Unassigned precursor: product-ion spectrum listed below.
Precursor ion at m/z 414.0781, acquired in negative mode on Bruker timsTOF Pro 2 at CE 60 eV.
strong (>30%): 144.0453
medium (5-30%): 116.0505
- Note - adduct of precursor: [M-H]-
- Anyone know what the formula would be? C21H19Cl2N3O2
- What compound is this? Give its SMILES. O=C(NC1CCCN(c2ccc(Cl)cc2Cl)C1)c1cc2ccccc2c(=O)[nH]1
